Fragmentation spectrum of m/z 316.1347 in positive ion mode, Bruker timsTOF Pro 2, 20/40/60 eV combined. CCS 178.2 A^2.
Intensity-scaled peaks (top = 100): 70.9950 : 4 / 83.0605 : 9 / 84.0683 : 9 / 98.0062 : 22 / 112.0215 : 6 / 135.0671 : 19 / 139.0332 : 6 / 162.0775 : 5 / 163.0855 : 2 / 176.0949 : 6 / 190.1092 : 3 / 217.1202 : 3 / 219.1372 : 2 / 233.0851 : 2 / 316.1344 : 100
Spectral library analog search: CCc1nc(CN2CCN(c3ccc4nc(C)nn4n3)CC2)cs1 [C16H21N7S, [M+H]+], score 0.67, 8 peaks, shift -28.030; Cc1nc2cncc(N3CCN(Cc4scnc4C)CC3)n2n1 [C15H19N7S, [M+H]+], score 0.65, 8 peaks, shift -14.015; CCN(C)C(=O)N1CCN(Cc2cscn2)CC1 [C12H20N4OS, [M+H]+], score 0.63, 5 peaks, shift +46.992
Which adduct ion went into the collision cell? [M+H]+
Formula: C14H17N7S
Looking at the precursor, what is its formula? C14H18N7S+
Putative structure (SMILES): C1CN(Cc2cscn2)CCN1c1ccc2nnc(C)n2n1
